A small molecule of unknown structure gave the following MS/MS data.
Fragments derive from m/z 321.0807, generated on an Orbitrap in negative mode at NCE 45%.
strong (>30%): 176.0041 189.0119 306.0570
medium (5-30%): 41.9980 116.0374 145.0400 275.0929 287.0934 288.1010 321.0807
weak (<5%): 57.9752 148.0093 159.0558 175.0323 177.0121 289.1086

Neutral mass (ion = [M-H]-): 321.0807 + 1.0073 = 322.0880 Da.
Mass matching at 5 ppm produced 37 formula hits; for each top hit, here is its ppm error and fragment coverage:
C17H14N4OS -2.7 ppm, 100%
C11H13F3N4O4 -2.8 ppm, 88%
C9H16ClFN8S -3.5 ppm, 93%
The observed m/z 41.9980 matches CNO-, which is contained in C17H14N4OS and absent from C9H16ClFN8S.
C17H14N4OS (-2.7 ppm, RDBE 13) gives the best fit to the product ions.
My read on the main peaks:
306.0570 C16H10N4OS-, loss of a methyl radical (CH3)
189.0119 C9H5N2OS-, loss of C8H8N2
176.0041 C8H4N2OS-, loss of C9H9N2
148.0093 C7H4N2S-, loss of C10H9N2O
145.0400 C8H5N2O-, loss of C9H8N2S
116.0374 C7H4N2-, loss of C10H9N2OS
41.9980 CNO-, loss of C16H13N3S; cyanate
Rough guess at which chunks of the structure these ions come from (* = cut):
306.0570 *n1c(CSc2nc(=O)c3ccccc3[nH]2)nc2ccccc21
189.0119 *CSc1nc(=O)c2ccccc2[nH]1
176.0041 *Sc1nc(=O)c2ccccc2[nH]1
145.0400 *c1nc(=O)c2ccccc2[nH]1
Correct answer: Cn1c(CSc2nc(=O)c3ccccc3[nH]2)nc2ccccc21 with formula C17H14N4OS
